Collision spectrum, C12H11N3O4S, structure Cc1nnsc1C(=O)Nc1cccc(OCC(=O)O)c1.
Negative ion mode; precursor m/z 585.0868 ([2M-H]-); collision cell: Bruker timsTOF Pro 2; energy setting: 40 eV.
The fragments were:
# mz;Rel. Int.;Annotation
70.9975;4;
134.0246;35;C7H4NO2-
146.0612;3;
148.0402;3;C8H6NO2-
172.0404;2;
192.0303;100;C9H6NO4-
206.0286;9;
264.0335;3;
Collision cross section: 212.9
